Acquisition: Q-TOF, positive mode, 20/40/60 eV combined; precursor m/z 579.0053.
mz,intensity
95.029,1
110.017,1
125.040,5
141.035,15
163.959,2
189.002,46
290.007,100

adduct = [2M+H]+
formula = C9H8FN3O3S2
precursor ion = C18H17F2N6O6S4+
smiles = COc1ccc(S(=O)(=O)Nc2nncs2)c(F)c1
